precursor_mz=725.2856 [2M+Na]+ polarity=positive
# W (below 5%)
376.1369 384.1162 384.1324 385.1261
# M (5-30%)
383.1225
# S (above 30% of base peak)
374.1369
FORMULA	C21H21NO4
FRAGMENTS	374.1369 C21H21NNaO4+
INSTRUMENT	Bruker timsTOF Pro 2
COLLISION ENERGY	60 eV
CCS	257.3
